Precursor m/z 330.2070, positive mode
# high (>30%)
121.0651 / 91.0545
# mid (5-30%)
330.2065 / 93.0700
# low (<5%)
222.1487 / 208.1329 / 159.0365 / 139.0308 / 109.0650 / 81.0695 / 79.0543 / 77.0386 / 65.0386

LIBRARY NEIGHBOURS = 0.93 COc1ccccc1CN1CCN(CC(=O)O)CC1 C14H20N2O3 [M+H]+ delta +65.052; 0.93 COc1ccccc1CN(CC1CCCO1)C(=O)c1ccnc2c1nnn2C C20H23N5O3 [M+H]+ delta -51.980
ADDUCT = [M+H]+
NEUTRAL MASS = 329.1991
CANDIDATE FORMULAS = C13H27N7OS (-0.2 ppm), C20H27NO3 (+1.9 ppm), C18H29F2NS (+2.6 ppm), C14H29F2NO5 (-5.0 ppm); 18 CHNOPSFCl formulas within 10 ppm
FORMULA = C20H27NO3
FRAGMENTS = 121.0651 C8H9O+, 93.0700 C7H9+, 91.0545 C7H7+
DIAGNOSTIC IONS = 91.0545 = benzyl/tropylium
NAME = N-[(2-methoxyphenyl)methyl]-N-[(oxolan-2-yl)methyl]bicyclo[3.1.0]hexane-6-carboxamide
SMILES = COc1ccccc1CN(CC1CCCO1)C(=O)C1C2CCCC21
INSTRUMENT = Bruker timsTOF Pro 2
COLLISION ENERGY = 20/40/60 eV combined
CCS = 177.9
